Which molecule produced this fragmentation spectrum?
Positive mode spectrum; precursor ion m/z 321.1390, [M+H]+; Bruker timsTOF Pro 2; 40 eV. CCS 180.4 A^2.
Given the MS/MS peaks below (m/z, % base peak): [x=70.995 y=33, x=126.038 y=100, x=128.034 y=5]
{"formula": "C15H20N4O2S", "groups": "amide, tertiary amine, piperazine, thiazole", "name": "1-[(2-ethyl-1,3-thiazol-4-yl)methyl]-4-(3-methyl-1,2-oxazole-5-carbonyl)piperazine", "smiles": "CCc1nc(CN2CCN(C(=O)c3cc(C)no3)CC2)cs1"}
